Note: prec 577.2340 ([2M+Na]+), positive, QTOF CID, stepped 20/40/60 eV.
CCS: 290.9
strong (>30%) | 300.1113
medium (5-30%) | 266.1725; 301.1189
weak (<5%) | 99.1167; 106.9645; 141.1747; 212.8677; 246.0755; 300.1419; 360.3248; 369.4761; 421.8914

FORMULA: C17H15N3O
RDBE: 12
SMILES: c1cccc(C)c1C(=O)Nc1c[nH]nc1-c1ccccc1
